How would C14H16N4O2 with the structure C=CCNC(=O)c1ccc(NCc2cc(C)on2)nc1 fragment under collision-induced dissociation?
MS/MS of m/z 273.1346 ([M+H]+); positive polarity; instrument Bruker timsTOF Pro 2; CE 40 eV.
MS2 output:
78.034 (30), 106.029 (23), 106.053 (30), 107.060 (20), 133.040 (66), 135.056 (57), 161.059 (26), 190.098 (100)
